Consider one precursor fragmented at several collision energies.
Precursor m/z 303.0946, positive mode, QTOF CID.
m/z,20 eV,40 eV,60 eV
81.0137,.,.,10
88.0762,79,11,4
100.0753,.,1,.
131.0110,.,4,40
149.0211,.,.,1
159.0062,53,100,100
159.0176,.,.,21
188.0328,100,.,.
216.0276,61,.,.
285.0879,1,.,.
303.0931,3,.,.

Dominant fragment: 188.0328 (C8H5F3NO+) at low energy, 159.0062 (C7H2F3O+) at high energy.
1. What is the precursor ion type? [M+H]+
2. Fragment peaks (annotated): 216.0276 C9H5F3NO2+; 188.0328 C8H5F3NO+; 159.0062 C7H2F3O+; 131.0110 C6H2F3+; 88.0762 C4H10NO+
3. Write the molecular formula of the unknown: C13H13F3N2O3
4. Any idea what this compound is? 2,3,4-trifluoro-N-[2-(morpholin-4-yl)-2-oxoethyl]benzamide
5. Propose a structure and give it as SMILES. O=C(NCC(=O)N1CCOCC1)c1ccc(F)c(F)c1F
